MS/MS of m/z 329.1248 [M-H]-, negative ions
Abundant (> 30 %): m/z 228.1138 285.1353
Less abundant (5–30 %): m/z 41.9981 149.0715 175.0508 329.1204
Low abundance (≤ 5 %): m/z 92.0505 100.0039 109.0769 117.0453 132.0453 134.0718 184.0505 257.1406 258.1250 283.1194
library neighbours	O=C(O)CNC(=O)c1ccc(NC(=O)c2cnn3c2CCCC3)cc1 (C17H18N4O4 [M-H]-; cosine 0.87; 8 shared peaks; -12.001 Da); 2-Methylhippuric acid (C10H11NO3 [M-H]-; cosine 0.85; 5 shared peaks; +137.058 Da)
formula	C16H18N4O4
diagnostic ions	41.9981 = cyanate
rdbe	10
groups	carboxylic acid; amide; benzene ring; pyrazole
smiles	Cc1nn(C)c(C)c1C(=O)Nc1ccc(C(=O)NCC(=O)O)cc1
instrument	Orbitrap ID-X
collision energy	30% (normalized)
